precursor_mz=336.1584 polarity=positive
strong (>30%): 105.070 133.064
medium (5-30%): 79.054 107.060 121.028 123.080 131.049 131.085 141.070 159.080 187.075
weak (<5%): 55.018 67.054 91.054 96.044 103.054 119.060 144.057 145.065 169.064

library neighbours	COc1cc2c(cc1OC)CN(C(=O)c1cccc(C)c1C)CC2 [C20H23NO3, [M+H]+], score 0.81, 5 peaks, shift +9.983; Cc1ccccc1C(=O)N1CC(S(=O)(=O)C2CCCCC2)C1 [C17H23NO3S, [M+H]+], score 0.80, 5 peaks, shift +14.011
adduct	[M+H]+
formula	C21H21NO3
precursor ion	C21H22NO3+
smiles	Cc1ccc(C)c(C(=O)N2CCC3(CC(=O)c4ccccc4O3)C2)c1
instrument	Orbitrap ID-X
collision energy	NCE 60%
